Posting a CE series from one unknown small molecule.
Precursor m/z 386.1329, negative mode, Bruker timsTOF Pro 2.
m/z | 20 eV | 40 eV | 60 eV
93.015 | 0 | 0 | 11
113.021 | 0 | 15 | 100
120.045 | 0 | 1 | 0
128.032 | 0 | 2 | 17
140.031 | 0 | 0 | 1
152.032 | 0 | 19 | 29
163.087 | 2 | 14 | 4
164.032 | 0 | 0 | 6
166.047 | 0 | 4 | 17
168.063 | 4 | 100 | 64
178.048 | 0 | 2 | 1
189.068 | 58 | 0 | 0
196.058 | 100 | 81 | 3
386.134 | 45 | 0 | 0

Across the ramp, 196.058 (C10H8F2NO-) is the base peak at the low end and 113.021 (C6H3F2-) at the high end.
{"adduct": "[M-H]-", "fragments": "196.058 C10H8F2NO-, 168.063 C9H8F2N-, 166.047 C9H6F2N-, 163.087 C9H11N2O-, 152.032 C8H4F2N-, 128.032 C6H4F2N-, 113.021 C6H3F2-, 93.015 C6H2F-", "formula": "C20H19F2N3O3", "name": "N-(2-{[1-(3,4-difluorophenyl)-2-oxopyrrolidin-3-yl]formamido}ethyl)benzamide", "smiles": "O=C(NCCNC(=O)C1CCN(c2ccc(F)c(F)c2)C1=O)c1ccccc1"}
